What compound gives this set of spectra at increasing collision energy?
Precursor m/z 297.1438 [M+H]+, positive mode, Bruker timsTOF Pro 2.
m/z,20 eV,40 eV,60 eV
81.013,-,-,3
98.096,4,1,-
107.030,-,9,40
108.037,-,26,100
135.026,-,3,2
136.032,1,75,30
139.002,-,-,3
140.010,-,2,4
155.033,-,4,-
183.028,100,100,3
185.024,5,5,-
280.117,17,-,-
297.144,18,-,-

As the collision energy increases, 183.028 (C9H8FOS+) gives way to 108.037 (C7H5F+) as the dominant ion.
formula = C15H21FN2OS
smiles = N1(C(=O)c2ccc(F)c(CSC)c2)CCC(N)CC1C
